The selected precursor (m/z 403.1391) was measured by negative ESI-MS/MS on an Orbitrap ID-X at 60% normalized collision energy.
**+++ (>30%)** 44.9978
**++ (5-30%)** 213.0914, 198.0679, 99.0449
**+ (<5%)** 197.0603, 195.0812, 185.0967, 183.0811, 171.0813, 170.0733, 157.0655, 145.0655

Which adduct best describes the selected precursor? [M+HCOO]-. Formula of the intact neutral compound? C20H22O6. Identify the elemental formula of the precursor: C21H23O8-. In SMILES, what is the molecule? C=C1C(=O)OC2C3C(C)=CC(=O)C3=C(C)C(OC(=O)C(C)=CC)C(O)C12. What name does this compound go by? Deoxypumilin.
